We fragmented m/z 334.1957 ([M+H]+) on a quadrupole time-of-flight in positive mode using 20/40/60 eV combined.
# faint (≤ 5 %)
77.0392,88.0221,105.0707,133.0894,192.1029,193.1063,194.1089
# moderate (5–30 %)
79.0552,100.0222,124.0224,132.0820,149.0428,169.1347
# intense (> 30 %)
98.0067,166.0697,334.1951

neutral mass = 333.1875
precursor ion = C18H28N3OS+
fragments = 169.1347 C9H17N2O+; 166.0697 C9H12NS+; 149.0428 C9H9S+; 132.0820 C9H10N+; 124.0224 C6H6NS+; 100.0222 C4H6NS+; 98.0067 C4H4NS+; 79.0552 C6H7+
formula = C18H27N3OS
rdbe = 7
groups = amide; tertiary amine; piperidine; thiazole
smiles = C(c1cnc(C2CCCC2)s1)N1CCC(NC(=O)C2CC2)CC1
